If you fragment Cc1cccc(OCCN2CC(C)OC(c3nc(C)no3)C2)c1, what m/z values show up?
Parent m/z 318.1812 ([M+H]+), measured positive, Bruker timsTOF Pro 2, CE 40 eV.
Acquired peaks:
x = np.array([83.024, 84.081, 91.055, 98.097, 105.071, 107.086, 126.092, 135.081, 204.139, 206.155, 210.125, 234.149])
intensity = np.array([0.221, 0.195, 0.323, 0.858, 0.134, 0.173, 1.000, 0.388, 0.187, 0.382, 0.589, 0.149])
